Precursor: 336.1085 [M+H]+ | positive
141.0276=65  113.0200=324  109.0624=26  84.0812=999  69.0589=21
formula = C14H19F2NO4S
fragments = 113.0200 C6H3F2+, 84.0812 C5H10N+
groups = methoxy; sulfonamide; benzene ring; morpholine; aryl fluoride
smiles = COCC1CN(S(=O)(=O)c2cccc(F)c2F)CC(C)(C)O1
name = 4-(2,3-difluorobenzenesulfonyl)-6-(methoxymethyl)-2,2-dimethylmorpholine
instrument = Bruker timsTOF Pro 2
collision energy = 60 eV
ccs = 162.9
